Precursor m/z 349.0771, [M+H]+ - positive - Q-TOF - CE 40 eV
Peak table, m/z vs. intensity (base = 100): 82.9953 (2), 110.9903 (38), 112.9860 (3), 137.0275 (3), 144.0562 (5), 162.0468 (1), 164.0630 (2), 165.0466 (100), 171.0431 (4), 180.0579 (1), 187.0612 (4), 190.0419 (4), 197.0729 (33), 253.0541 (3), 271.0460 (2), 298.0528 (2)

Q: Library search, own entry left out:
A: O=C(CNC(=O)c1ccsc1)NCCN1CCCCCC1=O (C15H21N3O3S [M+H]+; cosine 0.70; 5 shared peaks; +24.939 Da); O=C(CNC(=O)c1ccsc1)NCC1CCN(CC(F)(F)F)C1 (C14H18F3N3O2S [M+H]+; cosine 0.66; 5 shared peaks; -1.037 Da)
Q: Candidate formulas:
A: C15H13FN4O3S (+1.7 ppm), C10H22ClN2O5PS (+6.5 ppm), C10H11F3N8OS (-8.7 ppm); 118 CHNOPSFCl formulas within 10 ppm
Q: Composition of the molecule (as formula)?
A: C15H13FN4O3S
Q: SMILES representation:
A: COC(=O)Nc1cc(NCc2noc(-c3ccsc3)n2)ccc1F
